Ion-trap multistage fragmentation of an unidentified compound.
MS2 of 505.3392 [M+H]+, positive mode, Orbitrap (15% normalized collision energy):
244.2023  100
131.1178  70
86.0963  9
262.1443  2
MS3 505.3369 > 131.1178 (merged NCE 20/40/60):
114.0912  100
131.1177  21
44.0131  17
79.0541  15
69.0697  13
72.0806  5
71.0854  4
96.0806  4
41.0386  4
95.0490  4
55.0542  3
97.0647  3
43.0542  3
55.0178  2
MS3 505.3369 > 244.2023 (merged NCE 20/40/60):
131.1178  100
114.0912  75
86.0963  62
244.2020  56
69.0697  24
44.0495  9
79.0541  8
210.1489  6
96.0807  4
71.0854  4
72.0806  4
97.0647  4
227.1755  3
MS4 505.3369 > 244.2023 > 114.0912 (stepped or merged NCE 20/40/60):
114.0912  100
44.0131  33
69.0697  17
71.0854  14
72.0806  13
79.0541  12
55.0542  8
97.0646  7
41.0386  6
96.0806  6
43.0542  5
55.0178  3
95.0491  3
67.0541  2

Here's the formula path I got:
C27H45N4O5+ -(C21H30N2O4)-> C6H15N2O+
C27H45N4O5+ -(C15H19NO3)-> C12H26N3O2+ -(C6H14N2O)-> C6H12NO+
Q: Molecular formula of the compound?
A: C27H44N4O5
Q: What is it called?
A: dihexa
Q: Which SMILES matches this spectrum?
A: CCCCCC(=O)NC(Cc1ccc(O)cc1)C(=O)NC(C(=O)NCCCCCC(N)=O)C(C)CC
